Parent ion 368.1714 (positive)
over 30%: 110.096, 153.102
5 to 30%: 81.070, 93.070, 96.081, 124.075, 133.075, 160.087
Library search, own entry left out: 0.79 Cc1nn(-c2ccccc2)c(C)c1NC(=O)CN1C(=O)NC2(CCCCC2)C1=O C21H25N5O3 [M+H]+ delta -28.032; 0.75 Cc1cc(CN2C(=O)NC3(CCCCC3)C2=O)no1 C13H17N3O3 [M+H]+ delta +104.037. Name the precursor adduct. [M+H]+. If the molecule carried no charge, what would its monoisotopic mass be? 367.1644. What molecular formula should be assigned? C19H21N5O3. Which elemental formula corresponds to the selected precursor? C19H22N5O3+. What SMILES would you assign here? O=C(CN1C(=O)NC2(CCCCC2)C1=O)Nc1cccc(-c2cn[nH]c2)c1. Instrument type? Orbitrap ID-X. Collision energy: NCE 60%.
